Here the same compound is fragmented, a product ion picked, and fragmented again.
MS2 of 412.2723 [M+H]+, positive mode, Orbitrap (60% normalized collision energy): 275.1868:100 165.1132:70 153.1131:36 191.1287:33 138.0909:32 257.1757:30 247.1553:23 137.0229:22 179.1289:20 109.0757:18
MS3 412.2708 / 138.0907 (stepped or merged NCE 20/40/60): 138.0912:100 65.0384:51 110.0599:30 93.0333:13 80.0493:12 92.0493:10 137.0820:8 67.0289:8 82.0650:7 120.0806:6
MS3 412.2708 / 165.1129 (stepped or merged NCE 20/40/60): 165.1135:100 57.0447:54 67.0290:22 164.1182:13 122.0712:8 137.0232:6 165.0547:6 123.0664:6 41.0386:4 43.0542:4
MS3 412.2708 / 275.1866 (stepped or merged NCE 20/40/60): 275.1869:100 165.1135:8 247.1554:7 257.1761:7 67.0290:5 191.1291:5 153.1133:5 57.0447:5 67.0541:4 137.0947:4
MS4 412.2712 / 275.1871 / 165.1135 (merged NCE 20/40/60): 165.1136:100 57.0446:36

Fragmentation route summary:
C23H34N5O2+, minus C15H22N4O gives C8H12NO+
C23H34N5O2+, minus C15H21NO2 gives C8H13N4+
C23H34N5O2+, minus C8H11NO gives C15H23N4O+, minus C7H10O gives C8H13N4+
Q: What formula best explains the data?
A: C23H33N5O2
Q: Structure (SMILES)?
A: CCCNc1cc(N2CCC(CCC(=O)Nc3ccc(OCC)cc3)CC2)ncn1
Q: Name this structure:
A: N-(4-ethoxyphenyl)-3-{1-[6-(propylamino)pyrimidin-4-yl]piperidin-4-yl}propanamide
